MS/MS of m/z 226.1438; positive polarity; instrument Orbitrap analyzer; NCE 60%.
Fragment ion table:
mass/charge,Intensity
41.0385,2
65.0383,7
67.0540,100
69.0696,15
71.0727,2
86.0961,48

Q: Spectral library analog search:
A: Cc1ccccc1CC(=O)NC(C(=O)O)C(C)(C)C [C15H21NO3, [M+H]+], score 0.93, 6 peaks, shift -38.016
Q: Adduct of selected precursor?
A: [M+H]+
Q: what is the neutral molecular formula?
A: C12H19NO3
Q: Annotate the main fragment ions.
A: 86.0961 C5H12N+, 69.0696 C5H9+, 67.0540 C5H7+
Q: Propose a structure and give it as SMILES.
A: OC(=O)C(NC(=O)C1CC=CC1)C(C)(C)C
